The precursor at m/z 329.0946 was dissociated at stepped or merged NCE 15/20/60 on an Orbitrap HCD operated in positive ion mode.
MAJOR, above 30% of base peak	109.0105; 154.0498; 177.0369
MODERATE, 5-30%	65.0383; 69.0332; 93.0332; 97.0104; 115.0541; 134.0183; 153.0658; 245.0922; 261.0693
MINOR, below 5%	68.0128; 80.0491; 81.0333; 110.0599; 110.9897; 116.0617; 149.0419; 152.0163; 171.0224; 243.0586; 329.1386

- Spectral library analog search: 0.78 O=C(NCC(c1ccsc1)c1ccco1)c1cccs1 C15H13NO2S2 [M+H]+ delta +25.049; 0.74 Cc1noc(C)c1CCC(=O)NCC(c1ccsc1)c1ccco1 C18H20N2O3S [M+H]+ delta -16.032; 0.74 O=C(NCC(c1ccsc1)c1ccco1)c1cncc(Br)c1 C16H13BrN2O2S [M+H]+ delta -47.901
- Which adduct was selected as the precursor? [M+H]+
- Formula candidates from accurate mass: C17H16N2O3S (-2.6 ppm), C11H15F3N2O6 (-2.7 ppm), C8H18FN6O3PS (-2.9 ppm); 44 CHNOPSFCl formulas within 5 ppm
- Which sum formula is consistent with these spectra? C17H16N2O3S
- Precursor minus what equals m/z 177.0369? C7H8N2O2
- Report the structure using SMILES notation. O=C(NCC(c1ccco1)c1cccs1)c1cc(C2CC2)on1
